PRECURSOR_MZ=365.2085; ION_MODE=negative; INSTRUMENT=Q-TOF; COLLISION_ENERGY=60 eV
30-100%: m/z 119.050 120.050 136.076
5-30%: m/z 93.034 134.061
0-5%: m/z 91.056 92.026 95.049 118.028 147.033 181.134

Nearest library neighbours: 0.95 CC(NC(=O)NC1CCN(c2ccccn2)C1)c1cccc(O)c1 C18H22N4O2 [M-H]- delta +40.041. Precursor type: [M+HCOO]-. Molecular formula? C18H28N2O3. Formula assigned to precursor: C19H29N2O5-. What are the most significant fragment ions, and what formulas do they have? 136.076 C8H10NO-; 134.061 C8H8NO-; 119.050 C8H7O-; 95.049 C6H7O-; 93.034 C6H5O-. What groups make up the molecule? phenol, urea, benzene ring. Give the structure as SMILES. CC(NC(=O)NCC1CCOC1C(C)(C)C)c1cccc(O)c1. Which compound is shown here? 3-{[(2S,3R)-2-tert-butyloxolan-3-yl]methyl}-1-[(1S)-1-(3-hydroxyphenyl)ethyl]urea.
